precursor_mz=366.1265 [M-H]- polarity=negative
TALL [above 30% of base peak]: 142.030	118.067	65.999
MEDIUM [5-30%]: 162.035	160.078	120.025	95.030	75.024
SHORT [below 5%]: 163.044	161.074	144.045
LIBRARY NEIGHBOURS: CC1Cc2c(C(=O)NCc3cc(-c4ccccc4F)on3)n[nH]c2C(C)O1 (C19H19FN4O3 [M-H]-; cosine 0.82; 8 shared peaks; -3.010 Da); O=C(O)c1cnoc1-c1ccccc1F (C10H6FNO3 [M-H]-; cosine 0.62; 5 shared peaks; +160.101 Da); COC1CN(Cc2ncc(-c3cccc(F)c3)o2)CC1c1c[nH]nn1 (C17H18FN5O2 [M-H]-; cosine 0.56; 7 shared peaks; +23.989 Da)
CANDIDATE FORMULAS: C13H23F5NO3P (+0.6 ppm), C20H18FN3O3 (+1.5 ppm), C9H24Cl2FN7O3 (+9.8 ppm); 91 CHNOPSFCl formulas within 10 ppm
FORMULA: C20H18FN3O3
SMILES: C(C)(NC(=O)c1cc(-c2ccccc2F)on1)c1cccc(NC(C)=O)c1
INSTRUMENT: Bruker timsTOF Pro 2
COLLISION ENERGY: 60 eV
CCS: 185.6
